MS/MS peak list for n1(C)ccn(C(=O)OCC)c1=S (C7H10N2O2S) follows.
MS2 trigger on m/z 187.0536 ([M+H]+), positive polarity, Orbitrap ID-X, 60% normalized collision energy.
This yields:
| m/z | rel. int. |
|---|---|
| 44.0494 | 61 |
| 46.9949 | 88 |
| 56.0493 | 245 |
| 57.0571 | 999 |
| 58.9948 | 65 |
| 61.0105 | 66 |
| 62.0183 | 103 |
| 62.9897 | 125 |
| 74.0057 | 172 |
| 83.0602 | 80 |
| 88.0213 | 267 |
| 115.0323 | 654 |
